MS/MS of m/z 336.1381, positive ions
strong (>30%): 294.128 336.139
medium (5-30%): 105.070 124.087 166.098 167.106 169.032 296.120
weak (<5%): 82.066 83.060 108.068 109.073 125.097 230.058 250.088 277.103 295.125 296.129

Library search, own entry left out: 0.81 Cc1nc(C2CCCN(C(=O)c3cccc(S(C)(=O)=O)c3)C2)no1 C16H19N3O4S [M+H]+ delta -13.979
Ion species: [M+H]+
Which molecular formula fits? C16H21N3O3S
Neutral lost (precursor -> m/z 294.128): C2H2O
Annotation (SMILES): Cc1ccc(S(=O)(=O)N2CCC(c3noc(C)n3)CC2)c(C)c1
Which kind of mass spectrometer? Bruker timsTOF Pro 2
Which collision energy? 20 eV
CCS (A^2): 174.0
